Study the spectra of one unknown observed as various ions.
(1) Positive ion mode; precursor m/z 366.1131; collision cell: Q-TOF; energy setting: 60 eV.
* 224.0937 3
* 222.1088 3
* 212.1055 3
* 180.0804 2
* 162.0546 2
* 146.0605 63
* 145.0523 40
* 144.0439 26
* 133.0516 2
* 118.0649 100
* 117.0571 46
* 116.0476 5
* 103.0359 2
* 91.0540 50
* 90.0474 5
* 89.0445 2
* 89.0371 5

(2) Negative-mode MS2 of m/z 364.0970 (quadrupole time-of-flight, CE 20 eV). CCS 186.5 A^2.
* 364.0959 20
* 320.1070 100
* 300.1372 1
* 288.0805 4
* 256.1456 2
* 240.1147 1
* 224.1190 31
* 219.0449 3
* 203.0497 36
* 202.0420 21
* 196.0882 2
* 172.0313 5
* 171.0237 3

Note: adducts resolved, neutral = 365.1058 from 366.1131 as [M+H]+, 365.1043 from 364.0970 as [M-H]-.
Question: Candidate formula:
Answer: C16H19N3O5S
Question: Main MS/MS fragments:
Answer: from the [M-H]- precursor, 320.1070 C15H18N3O3S-; 288.0805 C14H14N3O2S-; 203.0497 C7H11N2O3S-; 172.0313 C6H8N2O2S-; 171.0237 C6H7N2O2S-
Question: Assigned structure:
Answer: COCn1nc(C)c(S(=O)(=O)N2CCc3cccc(C(=O)O)c32)c1C
